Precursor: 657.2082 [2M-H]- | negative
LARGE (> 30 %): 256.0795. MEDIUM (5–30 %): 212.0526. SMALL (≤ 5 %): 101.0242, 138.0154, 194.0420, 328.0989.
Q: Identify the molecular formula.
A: C15H17F2NO5
Q: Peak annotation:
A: 256.0795 C12H12F2NO3-; 212.0526 C10H8F2NO2-; 194.0420 C10H6F2NO-
Q: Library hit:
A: 3-{N-[(3,4-difluorophenyl)methyl]-1-(1,4-dioxan-2-yl)formamido}propanoic acid
Q: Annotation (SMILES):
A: O=C(O)CCN(Cc1ccc(F)c(F)c1)C(=O)C1COCCO1
Q: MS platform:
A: Bruker timsTOF Pro 2
Q: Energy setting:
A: 60 eV
Q: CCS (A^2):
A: 249.6
